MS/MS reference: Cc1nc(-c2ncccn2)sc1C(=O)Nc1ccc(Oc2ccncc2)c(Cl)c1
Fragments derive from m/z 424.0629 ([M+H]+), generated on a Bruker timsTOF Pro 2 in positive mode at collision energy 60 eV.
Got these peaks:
masses = [73.0105, 79.0415, 106.0403, 134.0715, 136.0095, 137.0169, 176.0279, 177.0350, 178.0436, 204.0228, 247.0270]
heights = [14.8, 100.0, 44.0, 13.1, 15.7, 13.1, 28.4, 15.6, 73.6, 29.2, 56.4]
